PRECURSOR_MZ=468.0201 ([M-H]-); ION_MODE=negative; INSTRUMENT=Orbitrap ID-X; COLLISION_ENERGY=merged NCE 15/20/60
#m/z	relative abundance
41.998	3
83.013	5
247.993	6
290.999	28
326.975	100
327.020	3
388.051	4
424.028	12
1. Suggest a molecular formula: C19H17Cl2N3O5S
2. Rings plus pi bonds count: 12
3. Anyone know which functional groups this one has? carboxylic acid; amide; lactam; thioether; benzene ring; aryl chloride
4. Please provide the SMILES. Cc1onc(-c2c(Cl)cccc2Cl)c1C(=O)NC1C(=O)N2C1SC(C)(C)C2C(=O)O
5. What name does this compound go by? dicloxacillin
